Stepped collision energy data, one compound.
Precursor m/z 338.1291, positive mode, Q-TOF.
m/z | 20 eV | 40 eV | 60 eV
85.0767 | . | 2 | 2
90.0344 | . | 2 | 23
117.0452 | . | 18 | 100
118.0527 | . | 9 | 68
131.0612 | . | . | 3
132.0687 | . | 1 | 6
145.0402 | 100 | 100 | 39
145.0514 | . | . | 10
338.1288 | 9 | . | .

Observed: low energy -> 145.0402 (C8H5N2O+) base peak; high energy -> 117.0452 (C7H5N2+) base peak.
1. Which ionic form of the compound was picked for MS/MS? [M+H]+
2. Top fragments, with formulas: 145.0402 C8H5N2O+; 118.0527 C7H6N2+; 117.0452 C7H5N2+
3. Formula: C14H19N5O3S
4. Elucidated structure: CN(C)S(=O)(=O)N1CCN(C(=O)c2ccc3[nH]cnc3c2)CC1
